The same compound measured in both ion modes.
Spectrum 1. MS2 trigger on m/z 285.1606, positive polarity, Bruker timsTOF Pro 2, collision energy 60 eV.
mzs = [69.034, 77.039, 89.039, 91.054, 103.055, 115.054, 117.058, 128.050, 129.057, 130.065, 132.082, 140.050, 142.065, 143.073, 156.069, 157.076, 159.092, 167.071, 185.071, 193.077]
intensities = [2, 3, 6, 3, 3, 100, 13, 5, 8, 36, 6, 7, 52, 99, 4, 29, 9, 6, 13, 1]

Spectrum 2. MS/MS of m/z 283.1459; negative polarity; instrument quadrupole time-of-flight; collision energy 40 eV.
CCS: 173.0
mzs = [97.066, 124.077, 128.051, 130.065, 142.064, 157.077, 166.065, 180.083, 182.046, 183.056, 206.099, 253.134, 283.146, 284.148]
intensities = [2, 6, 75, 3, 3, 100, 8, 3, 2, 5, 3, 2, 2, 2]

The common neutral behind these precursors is 284.1533 from 285.1606 as [M+H]+, 284.1532 from 283.1459 as [M-H]-.
FORMULA: C17H20N2O2
FRAGMENTS: from the [M-H]- precursor, 183.056 C11H7N2O-, 157.077 C10H9N2-, 142.064 C10H8N-, 128.051 C9H6N-, 124.077 C7H10NO-
SMILES: C1CC(C(=O)NCc2cnc3ccccc3c2)C(CC)O1
